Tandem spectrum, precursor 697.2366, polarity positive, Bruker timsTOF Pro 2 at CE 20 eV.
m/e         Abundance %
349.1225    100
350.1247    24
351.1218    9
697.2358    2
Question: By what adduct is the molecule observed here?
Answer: [2M+H]+
Question: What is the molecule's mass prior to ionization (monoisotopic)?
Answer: 348.1144
Question: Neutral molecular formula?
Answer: C17H20N2O4S
Question: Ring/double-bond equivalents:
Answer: 9
